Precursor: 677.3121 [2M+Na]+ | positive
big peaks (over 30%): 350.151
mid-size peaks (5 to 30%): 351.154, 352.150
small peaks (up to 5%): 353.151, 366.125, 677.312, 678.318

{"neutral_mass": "327.1617", "formula": "C15H25N3O3S", "instrument": "Bruker timsTOF Pro 2", "collision_energy": "stepped 20/40/60 eV", "ccs": "265.1"}
